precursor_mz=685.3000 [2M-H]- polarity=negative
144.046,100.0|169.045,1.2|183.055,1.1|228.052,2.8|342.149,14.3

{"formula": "C18H21N3O4", "fragments": "144.046 C9H6NO-", "smiles": "CNC(=O)C1(COC)CCCN1C(=O)c1cc(=O)c2ccccc2[nH]1", "name": "2-(methoxymethyl)-N-methyl-1-(4-oxo-1,4-dihydroquinoline-2-carbonyl)pyrrolidine-2-carboxamide", "instrument": "Bruker timsTOF Pro 2", "collision_energy": "60 eV", "ccs": "262.8"}
